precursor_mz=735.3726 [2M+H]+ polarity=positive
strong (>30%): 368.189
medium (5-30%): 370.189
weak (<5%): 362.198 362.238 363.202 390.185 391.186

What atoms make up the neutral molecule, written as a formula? C19H29NO4S. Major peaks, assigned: 368.189 C19H30NO4S+. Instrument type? Bruker timsTOF Pro 2. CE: 20 eV. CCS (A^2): 271.9.
